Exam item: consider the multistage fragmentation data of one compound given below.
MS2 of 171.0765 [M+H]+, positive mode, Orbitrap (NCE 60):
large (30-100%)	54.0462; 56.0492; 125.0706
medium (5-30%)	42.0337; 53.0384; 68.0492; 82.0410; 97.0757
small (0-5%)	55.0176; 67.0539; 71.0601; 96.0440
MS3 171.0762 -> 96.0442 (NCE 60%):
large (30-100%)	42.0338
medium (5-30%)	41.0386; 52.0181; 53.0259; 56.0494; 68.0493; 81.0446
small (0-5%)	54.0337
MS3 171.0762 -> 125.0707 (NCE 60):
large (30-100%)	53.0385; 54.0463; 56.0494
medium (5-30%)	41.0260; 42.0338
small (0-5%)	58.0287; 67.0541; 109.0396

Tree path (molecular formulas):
C7H11N2O3+ -(C2H5NO2)-> C5H6NO+
C7H11N2O3+ -(CH2O2)-> C6H9N2O+
formula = C7H10N2O3
smiles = CC1=NN(C)C(=O)C1CC(=O)O
